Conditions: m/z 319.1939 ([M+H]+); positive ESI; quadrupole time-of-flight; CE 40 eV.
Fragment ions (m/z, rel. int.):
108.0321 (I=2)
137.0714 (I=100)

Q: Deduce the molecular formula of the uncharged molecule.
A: C17H23FN4O
Q: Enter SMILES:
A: CCCc1cc(C(=O)NCC(c2cccc(F)c2)N(C)C)n[nH]1
